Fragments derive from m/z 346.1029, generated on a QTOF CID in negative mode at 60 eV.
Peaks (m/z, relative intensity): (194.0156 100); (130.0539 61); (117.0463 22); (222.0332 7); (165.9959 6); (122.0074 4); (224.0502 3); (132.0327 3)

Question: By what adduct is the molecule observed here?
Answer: [M-H]-
Question: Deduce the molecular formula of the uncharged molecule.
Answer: C17H18FN3O2S
Question: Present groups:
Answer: tertiary amine, sulfonamide, benzene ring, aryl fluoride
Question: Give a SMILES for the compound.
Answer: CN(CCc1ccc(F)cc1)CC1=Nc2ccccc2S(=O)(=O)N1
Question: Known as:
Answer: 3-({[2-(4-fluorophenyl)ethyl](methyl)amino}methyl)-2H-1lambda6,2,4-benzothiadiazine-1,1-dione
